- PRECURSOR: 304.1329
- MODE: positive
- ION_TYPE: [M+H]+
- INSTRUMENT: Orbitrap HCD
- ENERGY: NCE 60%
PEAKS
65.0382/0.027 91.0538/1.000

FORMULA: C20H17NO2
FRAGMENTS: 91.0538 C7H7+
SMILES: c1ccc2c(=O)n(Cc3ccccc3)c3c(c2c1)C(=O)CCC3
